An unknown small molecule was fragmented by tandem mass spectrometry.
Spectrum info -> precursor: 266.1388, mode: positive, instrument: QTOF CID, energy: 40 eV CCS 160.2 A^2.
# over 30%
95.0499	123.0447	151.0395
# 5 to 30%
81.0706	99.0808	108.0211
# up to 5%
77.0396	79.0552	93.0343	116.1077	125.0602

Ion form [M+H]+; neutral M computed as 266.1388 - 1.0073 = 265.1315.
10 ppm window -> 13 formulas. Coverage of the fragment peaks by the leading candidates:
C14H19NO4 +0.4 ppm, 99%
C12H21F2NOS +1.3 ppm, 80%
C9H20ClN5O2 +3.7 ppm, 62%
C8H20N5O3P +4.3 ppm, 34%
C7H16FN7O3 +6.3 ppm, 84%
C14H19NO4 was retained as the molecular formula: +0.4 ppm, RDBE 6, best fragment agreement.
Assigned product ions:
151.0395 C8H7O3+, loss of C6H13NO
123.0447 C7H7O2+, loss of C7H13NO2
108.0211 C6H4O2+, loss of C8H16NO2
99.0808 C6H11O+, loss of C8H9NO3
95.0499 C6H7O+, loss of C8H13NO3
81.0706 C6H9+, loss of C8H11NO4
79.0552 C6H7+, loss of C8H13NO4
Annotation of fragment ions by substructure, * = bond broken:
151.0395 *C(=O)c1cc(OC)ccc1O
123.0447 *c1cc(OC)ccc1O
108.0211 *Oc1ccc(O)c(*)c1
99.0808 *C1CCCOCC1
The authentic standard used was 2-hydroxy-5-methoxy-N-(oxepan-4-yl)benzamide, C14H19NO4, SMILES COc1ccc(O)c(C(=O)NC2CCCOCC2)c1.
